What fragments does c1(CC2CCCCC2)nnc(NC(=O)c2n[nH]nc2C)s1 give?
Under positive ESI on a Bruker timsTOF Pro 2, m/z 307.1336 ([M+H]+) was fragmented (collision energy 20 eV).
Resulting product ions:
MINOR: 181.080 | MODERATE: 237.118 156.023 198.107 210.107 183.096 224.086 262.101 | MAJOR: 307.134 279.128 251.134 238.103
Ion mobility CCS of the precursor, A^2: 177.7
